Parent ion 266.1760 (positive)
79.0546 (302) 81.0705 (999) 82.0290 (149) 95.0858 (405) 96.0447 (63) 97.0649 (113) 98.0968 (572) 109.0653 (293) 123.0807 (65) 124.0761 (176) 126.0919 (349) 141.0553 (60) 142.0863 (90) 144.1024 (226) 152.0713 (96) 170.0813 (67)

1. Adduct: [M+H]+
2. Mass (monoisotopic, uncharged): 265.1678
3. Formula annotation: C15H23NO3
4. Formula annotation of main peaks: 144.1024 C7H14NO2+; 126.0919 C7H12NO+; 124.0761 C7H10NO+; 109.0653 C7H9O+; 98.0968 C6H12N+; 95.0858 C7H11+; 81.0705 C6H9+; 79.0546 C6H7+
5. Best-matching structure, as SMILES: CC1CCC(C(=O)O)CN1C(=O)CC1=CCCCC1
6. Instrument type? Bruker timsTOF Pro 2
7. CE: 40 eV
8. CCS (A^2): 163.9
